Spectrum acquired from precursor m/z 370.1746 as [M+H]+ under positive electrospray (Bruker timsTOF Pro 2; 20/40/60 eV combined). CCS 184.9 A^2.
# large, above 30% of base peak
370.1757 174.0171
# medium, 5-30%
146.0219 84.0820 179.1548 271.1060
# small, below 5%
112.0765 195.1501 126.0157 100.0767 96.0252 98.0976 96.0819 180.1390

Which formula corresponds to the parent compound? C18H22F3N3O2
What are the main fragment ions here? 271.1060 C13H14F3N2O+, 179.1548 C11H19N2+, 174.0171 C7H3F3NO+, 146.0219 C6H3F3N+, 112.0765 C6H10NO+, 84.0820 C5H10N+
Are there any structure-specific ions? 84.0820 = tetrahydropyridinium (piperidine type)
Contained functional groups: amide; lactam; pyridine; piperidine; trifluoromethyl
Write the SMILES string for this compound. O=C1CCCCN1CC1CCN(C(=O)c2ccc(C(F)(F)F)nc2)CC1
Can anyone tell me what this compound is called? 1-({1-[6-(trifluoromethyl)pyridine-3-carbonyl]piperidin-4-yl}methyl)piperidin-2-one
